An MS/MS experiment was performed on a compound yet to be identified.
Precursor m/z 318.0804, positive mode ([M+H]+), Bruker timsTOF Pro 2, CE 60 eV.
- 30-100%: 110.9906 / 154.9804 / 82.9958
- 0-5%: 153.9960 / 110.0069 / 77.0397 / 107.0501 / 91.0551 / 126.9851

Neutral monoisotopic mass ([M+H]+): 318.0804 - 1.0073 = 317.0731 Da
formula_candidates=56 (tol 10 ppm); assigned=C16H15NO4S; error=+3.0 ppm; rdbe=10
Given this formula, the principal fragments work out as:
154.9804 C6H3O3S+, loss of C10H13NO
153.9960 C6H4NO2S+, loss of C10H12O2
110.9906 C5H3OS+, loss of C11H13NO3
110.0069 C5H4NS+, loss of C11H12O4
82.9958 C4H3S+, loss of C12H13NO4
Fragment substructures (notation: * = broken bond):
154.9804 *C(=O)c1ccc(C(=O)O)s1
82.9958 *c1ccc(*)s1
With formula C16H15NO4S, the structure that explains the spectrum is CC1COc2ccccc2CN1C(=O)c1ccc(C(=O)O)s1.
